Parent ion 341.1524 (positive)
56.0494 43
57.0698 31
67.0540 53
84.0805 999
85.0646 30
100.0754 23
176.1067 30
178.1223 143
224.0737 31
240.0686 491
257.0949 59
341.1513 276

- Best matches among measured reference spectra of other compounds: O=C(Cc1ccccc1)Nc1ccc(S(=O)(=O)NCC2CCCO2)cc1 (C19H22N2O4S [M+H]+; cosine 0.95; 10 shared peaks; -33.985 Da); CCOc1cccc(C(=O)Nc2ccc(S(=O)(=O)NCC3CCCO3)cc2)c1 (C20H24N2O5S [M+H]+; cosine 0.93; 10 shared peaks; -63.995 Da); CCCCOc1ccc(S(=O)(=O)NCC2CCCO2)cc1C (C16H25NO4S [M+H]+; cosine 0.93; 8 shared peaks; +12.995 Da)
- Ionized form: [M+H]+
- Formulas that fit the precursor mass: C16H24N2O4S (-1.6 ppm), C14H18F2N6O2 (-2.4 ppm), C15H22FN4O2P (-3.9 ppm), C20H16N6 (+4.3 ppm); 31 CHNOPSFCl formulas within 5 ppm
- Neutral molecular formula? C16H24N2O4S
- Main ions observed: 257.0949 C11H17N2O3S+; 240.0686 C11H14NO3S+; 224.0737 C11H14NO2S+; 178.1223 C11H16NO+; 84.0805 C5H10N+; 67.0540 C5H7+; 57.0698 C4H9+; 56.0494 C3H6N+
- Suggested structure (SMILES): CC(C)(C)C(=O)Nc1ccc(S(=O)(=O)NCC2CCCO2)cc1
- Instrument: Orbitrap ID-X
- Which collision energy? NCE 20%
